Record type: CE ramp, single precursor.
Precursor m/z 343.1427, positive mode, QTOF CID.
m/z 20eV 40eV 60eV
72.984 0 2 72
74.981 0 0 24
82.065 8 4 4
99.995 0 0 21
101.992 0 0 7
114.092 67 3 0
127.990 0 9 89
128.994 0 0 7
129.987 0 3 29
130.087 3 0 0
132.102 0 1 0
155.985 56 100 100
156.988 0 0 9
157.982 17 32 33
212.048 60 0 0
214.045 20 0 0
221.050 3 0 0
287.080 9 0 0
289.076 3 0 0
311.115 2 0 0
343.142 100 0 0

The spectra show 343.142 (C16H24ClN2O4+) as the strongest signal at low energy, with 155.985 (C6H3ClNO2+) taking its place at high energy.
Adduct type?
[M+H]+
Molecular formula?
C16H23ClN2O4
Connectivity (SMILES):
COC1CC(CO)N(C(=O)c2cnc(OCC(C)C)c(Cl)c2)C1
